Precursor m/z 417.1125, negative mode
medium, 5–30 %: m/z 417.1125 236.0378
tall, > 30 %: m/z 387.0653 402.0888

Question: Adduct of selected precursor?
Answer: [M-H]-
Question: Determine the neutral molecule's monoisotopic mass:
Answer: 418.1199
Question: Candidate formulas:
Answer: C20H22N2O6S (-0.2 ppm), C13H17ClF2N10O2 (+1.2 ppm), C21H20F6S (+1.9 ppm), C15H16FN10O2P (+4.4 ppm), C16H21F2N4O5P (-4.8 ppm); 111 CHNOPSFCl formulas within 5 ppm
Question: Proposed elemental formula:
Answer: C20H22N2O6S
Question: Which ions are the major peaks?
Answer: 402.0888 C19H18N2O6S-, 387.0653 C18H15N2O6S-, 236.0378 C11H10NO3S-
Question: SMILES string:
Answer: COc1cc(NS(=O)(=O)c2ccc(-c3c(C)noc3C)cc2)cc(OC)c1OC
Question: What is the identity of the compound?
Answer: 4-(3,5-DIMETHYL-1,2-OXAZOL-4-YL)-N-(3,4,5-TRIMETHOXYPHENYL)BENZENE-1-SULFONAMIDE
Question: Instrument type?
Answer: Orbitrap ID-X
Question: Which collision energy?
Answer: NCE 30
